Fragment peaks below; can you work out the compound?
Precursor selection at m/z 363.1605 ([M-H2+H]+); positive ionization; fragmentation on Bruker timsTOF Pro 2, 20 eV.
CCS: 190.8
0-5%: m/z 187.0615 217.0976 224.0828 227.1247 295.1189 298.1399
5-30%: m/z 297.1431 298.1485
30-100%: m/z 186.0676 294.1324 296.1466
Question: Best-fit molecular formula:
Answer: C21H21FN4O
Question: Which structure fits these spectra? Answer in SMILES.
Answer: CC1CC(c2ccc(F)cc2)CN1C(=O)c1ccccc1Cn1cncn1
